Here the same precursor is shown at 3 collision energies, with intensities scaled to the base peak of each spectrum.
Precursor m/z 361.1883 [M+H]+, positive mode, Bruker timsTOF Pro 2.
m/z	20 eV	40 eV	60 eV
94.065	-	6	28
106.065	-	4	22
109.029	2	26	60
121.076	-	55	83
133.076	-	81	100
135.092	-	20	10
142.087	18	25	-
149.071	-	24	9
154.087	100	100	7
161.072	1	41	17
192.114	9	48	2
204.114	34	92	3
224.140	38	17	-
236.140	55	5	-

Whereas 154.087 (C8H12NO2+) is the most intense fragment under gentle conditions, 133.076 (C8H9N2+) prevails under harsh ones.
{"fragments": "236.140 C12H18N3O2+, 224.140 C11H18N3O2+, 204.114 C11H14N3O+, 192.114 C10H14N3O+, 161.072 C9H9N2O+, 154.087 C8H12NO2+, 149.071 C8H9N2O+, 142.087 C7H12NO2+", "formula": "C18H24N4O4", "smiles": "COCCN1C(=O)CC(CNC(=O)c2cocc2C)C1c1cnn(C)c1"}
